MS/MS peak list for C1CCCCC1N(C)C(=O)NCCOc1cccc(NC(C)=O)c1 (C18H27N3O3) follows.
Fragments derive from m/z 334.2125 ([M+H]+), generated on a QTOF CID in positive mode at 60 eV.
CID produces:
strong (>30%): 83.0856 [C6H11+] 101.0719 [C4H9N2O+] 110.0606 [C6H8NO+]
medium (5-30%): 92.0507 [C6H6N+] 93.0342 [C6H5O+] 134.0615 [C8H8NO+] 152.0719 [C8H10NO2+]
weak (<5%): 70.0274 [C3H4NO+] 81.0702 [C6H9+] 114.1284 [C7H16N+] 136.0389 [C7H6NO2+] 161.0714 [C9H9N2O+]
